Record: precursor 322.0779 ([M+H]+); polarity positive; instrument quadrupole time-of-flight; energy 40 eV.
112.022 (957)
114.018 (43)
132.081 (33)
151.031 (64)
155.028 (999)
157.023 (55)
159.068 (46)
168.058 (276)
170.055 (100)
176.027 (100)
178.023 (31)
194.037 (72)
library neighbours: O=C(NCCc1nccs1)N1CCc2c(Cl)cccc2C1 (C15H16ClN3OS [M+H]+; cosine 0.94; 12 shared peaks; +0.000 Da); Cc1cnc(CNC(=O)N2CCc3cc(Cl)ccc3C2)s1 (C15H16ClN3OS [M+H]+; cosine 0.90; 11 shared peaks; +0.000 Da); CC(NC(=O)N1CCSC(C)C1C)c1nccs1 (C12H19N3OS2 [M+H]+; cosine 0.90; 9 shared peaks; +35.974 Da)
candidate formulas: C7H18Cl2FN7S (+0.2 ppm), C15H16ClN3OS (+1.1 ppm), C21H8FN3 (+1.2 ppm), C8H12F5N5OS (+7.3 ppm); 71 CHNOPSFCl formulas within 10 ppm
formula: C15H16ClN3OS
precursor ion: C15H17ClN3OS+
fragments: 194.037 C10H9ClNO+; 176.027 C10H7ClN+; 168.058 C9H11ClN+; 155.028 C6H7N2OS+; 151.031 C9H8Cl+; 132.081 C9H10N+; 112.022 C5H6NS+
smiles: O=C(NCCc1nccs1)N1CCc2cc(Cl)ccc2C1
